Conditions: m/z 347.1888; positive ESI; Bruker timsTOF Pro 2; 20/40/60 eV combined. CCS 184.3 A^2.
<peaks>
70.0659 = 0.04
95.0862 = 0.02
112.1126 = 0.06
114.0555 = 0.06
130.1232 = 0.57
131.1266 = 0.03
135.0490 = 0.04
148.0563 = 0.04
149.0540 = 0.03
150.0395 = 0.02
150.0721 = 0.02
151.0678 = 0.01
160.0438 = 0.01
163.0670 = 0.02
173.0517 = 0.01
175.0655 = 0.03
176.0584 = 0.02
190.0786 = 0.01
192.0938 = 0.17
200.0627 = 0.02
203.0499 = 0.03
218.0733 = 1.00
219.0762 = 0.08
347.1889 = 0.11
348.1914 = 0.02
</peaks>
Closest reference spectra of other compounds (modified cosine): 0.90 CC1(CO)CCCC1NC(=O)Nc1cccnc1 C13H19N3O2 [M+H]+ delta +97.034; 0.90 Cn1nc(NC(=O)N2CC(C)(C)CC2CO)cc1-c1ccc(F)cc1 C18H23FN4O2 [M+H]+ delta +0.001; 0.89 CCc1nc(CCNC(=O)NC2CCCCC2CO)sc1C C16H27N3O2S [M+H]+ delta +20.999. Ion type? [M+H]+. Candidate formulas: C18H23FN4O2 (+2.9 ppm), C10H22N10O4 (-3.0 ppm), C21H22N4O (+6.2 ppm); 42 CHNOPSFCl formulas within 10 ppm. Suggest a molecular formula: C18H23FN4O2. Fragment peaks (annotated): 218.0733 C11H9FN3O+, 192.0938 C10H11FN3+, 130.1232 C7H16NO+, 114.0555 C5H8NO2+, 112.1126 C7H14N+. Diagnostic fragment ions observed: 70.0659 = pyrrolinium (proline/pyrrolidine immonium). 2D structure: CC(O)CC1CCCN1C(=O)Nc1cc(-c2ccc(F)cc2)n(C)n1.
